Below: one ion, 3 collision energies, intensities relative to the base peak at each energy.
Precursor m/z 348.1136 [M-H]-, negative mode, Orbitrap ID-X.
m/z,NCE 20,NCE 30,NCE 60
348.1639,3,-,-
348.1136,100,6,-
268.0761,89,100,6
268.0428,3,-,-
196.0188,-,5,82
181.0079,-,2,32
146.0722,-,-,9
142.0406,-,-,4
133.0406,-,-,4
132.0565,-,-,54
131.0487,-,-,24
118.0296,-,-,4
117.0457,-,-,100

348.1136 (C15H18N5O3S-) is most intense at low collision energy but is overtaken by 117.0457 (C7H5N2-) at high collision energy.
1. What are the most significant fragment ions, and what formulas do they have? 268.0761 C11H14N3O3S-, 196.0188 C7H6N3O2S-, 181.0079 C7H5N2O2S-, 117.0457 C7H5N2-
2. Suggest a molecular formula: C15H19N5O3S
3. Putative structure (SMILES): CC(C)(O)CNS(=O)(=O)c1ccc(C#N)cc1NCc1ccn[nH]1
